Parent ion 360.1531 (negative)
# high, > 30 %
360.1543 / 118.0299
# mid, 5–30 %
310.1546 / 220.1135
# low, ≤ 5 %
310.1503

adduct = [M-H]-
candidate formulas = C11H23ClF3N7O (-0.3 ppm), C19H21F2N3O2 (+0.5 ppm), C11H28N3O8P (-2.8 ppm), C14H24FN5O3S (+5.5 ppm); 64 CHNOPSFCl formulas within 10 ppm
formula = C19H21F2N3O2
smiles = O=C(CN1CCN(c2ccccc2)CC1)Nc1ccccc1OC(F)F
instrument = Bruker timsTOF Pro 2
collision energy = 20 eV
ccs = 188.8
